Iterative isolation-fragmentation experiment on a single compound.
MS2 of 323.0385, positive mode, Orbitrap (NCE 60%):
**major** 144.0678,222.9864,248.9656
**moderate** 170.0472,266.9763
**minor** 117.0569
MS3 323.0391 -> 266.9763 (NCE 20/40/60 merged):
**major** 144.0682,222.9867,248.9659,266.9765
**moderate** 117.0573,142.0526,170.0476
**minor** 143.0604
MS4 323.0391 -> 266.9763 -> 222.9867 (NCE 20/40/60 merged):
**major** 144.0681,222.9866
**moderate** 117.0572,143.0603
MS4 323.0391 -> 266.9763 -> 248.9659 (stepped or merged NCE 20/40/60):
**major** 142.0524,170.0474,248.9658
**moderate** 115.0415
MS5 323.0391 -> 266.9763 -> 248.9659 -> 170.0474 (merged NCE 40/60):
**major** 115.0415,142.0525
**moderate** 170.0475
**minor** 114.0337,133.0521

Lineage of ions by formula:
C14H16BrN2O2+ -(C4H8)-> C10H8BrN2O2+ -(CO2)-> C9H8BrN2+
C14H16BrN2O2+ -(C4H8)-> C10H8BrN2O2+ -(H2O)-> C10H6BrN2O+ -(Br)-> C10H6N2O+
ADDUCT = [M+H]+
FORMULA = C14H15BrN2O2
SMILES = O(C(=O)Nc1cnc2ccc(Br)cc2c1)C(C)(C)C
